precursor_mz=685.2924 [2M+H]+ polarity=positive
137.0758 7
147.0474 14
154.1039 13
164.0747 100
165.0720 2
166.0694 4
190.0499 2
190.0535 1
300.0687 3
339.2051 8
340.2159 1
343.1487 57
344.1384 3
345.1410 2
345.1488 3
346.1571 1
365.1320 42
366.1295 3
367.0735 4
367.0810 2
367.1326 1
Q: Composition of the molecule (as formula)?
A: C16H23FN2O3S
Q: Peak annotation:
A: 343.1487 C16H24FN2O3S+, 164.0747 C6H14NO2S+, 147.0474 C6H11O2S+, 137.0758 C9H10F+
Q: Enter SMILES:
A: Cc1cc(F)ccc1CCNC(=O)NCC1CCS(=O)(=O)CC1
Q: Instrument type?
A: Bruker timsTOF Pro 2
Q: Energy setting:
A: 40 eV
Q: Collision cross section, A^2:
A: 248.2
